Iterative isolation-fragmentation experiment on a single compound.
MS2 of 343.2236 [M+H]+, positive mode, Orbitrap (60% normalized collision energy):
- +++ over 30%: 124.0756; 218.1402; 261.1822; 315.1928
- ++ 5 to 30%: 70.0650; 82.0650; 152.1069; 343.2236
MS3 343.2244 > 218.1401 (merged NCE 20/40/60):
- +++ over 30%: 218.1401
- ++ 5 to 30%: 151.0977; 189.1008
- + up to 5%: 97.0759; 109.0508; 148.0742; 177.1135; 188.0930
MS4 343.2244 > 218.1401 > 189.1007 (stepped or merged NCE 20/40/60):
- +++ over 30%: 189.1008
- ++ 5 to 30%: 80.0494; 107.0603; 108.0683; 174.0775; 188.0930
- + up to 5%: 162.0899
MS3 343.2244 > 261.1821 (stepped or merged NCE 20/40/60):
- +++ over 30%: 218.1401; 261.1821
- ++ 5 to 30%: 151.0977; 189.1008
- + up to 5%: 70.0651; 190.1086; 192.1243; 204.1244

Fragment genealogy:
C18H27N6O+ -(C7H11NO)-> C11H16N5+ -(C2H5)-> C9H11N5+
C18H27N6O+ -(C5H6O)-> C13H21N6+
- Elemental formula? C18H26N6O
- Library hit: 1-CYCLOBUTANECARBONYL-4-{3-METHYL-5-PROPYL-[1,2,4]TRIAZOLO[4,3-A]PYRIMIDIN-7-YL}PIPERAZINE
- SMILES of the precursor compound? CCCc1cc(N2CCN(C(=O)C3CCC3)CC2)nc2nnc(C)n12
